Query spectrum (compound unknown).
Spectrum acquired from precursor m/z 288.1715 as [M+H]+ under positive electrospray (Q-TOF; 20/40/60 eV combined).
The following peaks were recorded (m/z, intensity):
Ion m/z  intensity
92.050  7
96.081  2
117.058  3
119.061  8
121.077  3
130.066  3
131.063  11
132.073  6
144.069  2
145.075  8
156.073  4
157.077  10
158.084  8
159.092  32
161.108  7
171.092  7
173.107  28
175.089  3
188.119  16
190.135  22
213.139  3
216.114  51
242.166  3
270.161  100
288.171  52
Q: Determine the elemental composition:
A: C16H21N3O2
Q: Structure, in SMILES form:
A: O=C(C(O)C1CC1)N1Cc2ncccc2N2CCCC2C1
